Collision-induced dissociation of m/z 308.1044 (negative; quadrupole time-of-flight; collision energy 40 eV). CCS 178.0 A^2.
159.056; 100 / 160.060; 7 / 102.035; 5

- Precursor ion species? [M-H]-
- Candidate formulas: C9H17ClFN7O2 (+0.2 ppm), C8H17FN7O3P (+0.7 ppm), C17H15N3O3 (+1.1 ppm), C13H11N9O (+9.8 ppm), C14H19N3O3S (-9.8 ppm); 40 CHNOPSFCl formulas within 10 ppm
- Determine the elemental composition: C17H15N3O3
- In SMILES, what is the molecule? COc1ccc(NC(=O)Cc2n[nH]c(=O)c3ccccc23)cc1
